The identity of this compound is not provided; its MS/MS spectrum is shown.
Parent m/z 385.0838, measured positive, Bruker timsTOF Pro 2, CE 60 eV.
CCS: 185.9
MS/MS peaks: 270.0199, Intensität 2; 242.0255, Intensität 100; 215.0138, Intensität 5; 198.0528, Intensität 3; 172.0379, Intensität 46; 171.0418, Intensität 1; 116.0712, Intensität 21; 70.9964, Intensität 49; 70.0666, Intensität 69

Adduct [M+H]+ -> M = 385.0838 - 1.0073 = 384.0765 Da
Mass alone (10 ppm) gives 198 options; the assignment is C17H15F3N2O3S, error +2.5 ppm, RDBE 10.
Given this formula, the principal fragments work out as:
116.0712 C5H10NO2+, loss of C12H6F3NOS
70.0666 C4H8N+, loss of C13H8F3NO3S; pyrrolinium (proline/pyrrolidine immonium)
Pieces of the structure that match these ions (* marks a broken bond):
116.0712 *N1CCCC1C(=O)O
70.0666 *C1CCCN1*
Match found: C17H15F3N2O3S / O=C(O)C1CCCN1C(=O)Cc1csc(-c2cccc(C(F)(F)F)c2)n1
